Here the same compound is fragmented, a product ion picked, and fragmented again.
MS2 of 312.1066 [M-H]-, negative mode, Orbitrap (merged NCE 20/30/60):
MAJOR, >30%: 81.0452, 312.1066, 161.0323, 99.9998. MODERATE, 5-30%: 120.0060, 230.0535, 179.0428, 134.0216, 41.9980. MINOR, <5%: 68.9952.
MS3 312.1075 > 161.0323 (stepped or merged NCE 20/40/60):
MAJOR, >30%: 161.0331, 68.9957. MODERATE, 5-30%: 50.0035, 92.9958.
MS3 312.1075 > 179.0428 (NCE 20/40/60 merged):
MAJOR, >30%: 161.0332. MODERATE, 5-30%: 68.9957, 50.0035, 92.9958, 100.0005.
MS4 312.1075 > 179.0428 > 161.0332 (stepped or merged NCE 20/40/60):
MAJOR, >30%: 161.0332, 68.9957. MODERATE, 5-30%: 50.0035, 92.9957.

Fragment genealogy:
C13H13F3N5O- -(C7H9N3O)-> C6H4F3N2-
Which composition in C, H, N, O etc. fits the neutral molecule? C13H14F3N5O
Putative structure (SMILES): Cc1nc(C(=O)NCCn2ccnc2C)cc(C(F)(F)F)n1
